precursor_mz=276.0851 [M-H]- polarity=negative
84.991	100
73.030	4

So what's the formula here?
C12H14F3NO3
Which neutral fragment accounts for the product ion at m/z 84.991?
C11H13NO2
How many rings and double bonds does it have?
5
Functional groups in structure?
carboxylic acid; tertiary amine; benzene ring; trifluoromethyl
Can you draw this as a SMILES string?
C(F)(F)(F)Oc1cccc(CN(C)C(C)C(=O)O)c1
Exam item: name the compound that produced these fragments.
2-[methyl({[3-(trifluoromethoxy)phenyl]methyl})amino]propanoic acid
Instrument:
Bruker timsTOF Pro 2
CE:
40 eV
Collision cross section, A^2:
163.9
